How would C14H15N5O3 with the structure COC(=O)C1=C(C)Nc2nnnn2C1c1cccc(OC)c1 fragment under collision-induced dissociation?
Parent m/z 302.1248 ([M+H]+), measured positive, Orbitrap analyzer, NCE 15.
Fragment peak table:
217.086 100
185.060 41
224.126 9
302.123 7
86.046 3
242.093 2
214.097 2
